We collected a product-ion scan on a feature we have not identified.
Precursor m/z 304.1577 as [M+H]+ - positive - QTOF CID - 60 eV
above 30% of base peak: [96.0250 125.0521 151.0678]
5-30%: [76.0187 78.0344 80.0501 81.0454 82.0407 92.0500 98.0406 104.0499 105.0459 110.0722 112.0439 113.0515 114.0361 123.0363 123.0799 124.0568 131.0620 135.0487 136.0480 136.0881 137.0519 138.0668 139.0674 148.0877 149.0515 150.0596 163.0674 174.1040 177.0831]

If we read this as [M+H]+, the neutral should be 304.1577 - 1.0073 = 303.1504 Da.
Tolerance 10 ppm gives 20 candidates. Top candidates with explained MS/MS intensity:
C12H19F2N5O2 -0.9 ppm, 92%
C13H23FN3O2P -2.5 ppm, 92%
C15H18FN5O +2.9 ppm, 97%
C12H22FN5OS -8.2 ppm, 94%
C10H21N7O2S +8.8 ppm, 69%
The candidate C15H18FN5O wins on explained fragment intensity; error +2.9 ppm, RDBE 9.
Reading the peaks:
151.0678 C8H8FN2+, loss of C7H11N3O
137.0519 C7H6FN2+, loss of C8H13N3O
125.0521 C6H6FN2+, loss of C9H13N3O
113.0515 C5H6FN2+, loss of C10H13N3O
96.0250 C5H3FN+, loss of C10H16N4O
Matched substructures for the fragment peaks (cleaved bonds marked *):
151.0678 *CC(*)CNc1ncccc1F
137.0519 *C(*)CNc1ncccc1F
125.0521 *CNc1ncccc1F
113.0515 *Nc1ncccc1F
The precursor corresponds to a C15H18FN5O species with structure Fc1cccnc1NCC1CCC(c2nc(C3CC3)n[nH]2)O1.
